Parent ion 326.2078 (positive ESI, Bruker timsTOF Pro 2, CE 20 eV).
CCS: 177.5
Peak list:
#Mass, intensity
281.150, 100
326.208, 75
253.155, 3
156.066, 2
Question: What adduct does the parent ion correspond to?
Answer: [M+H]+
Question: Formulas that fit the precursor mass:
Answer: C16H27N3O4 (+1.1 ppm), C13H28FN3O5 (-2.4 ppm), C19H26F3N (-3.7 ppm); 22 CHNOPSFCl formulas within 10 ppm
Question: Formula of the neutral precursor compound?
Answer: C16H27N3O4
Question: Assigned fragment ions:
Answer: 281.150 C14H21N2O4+
Question: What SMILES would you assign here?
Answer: CN(C)CCN(CC(=O)O)C(=O)C1CC(=O)N(C2CCCC2)C1
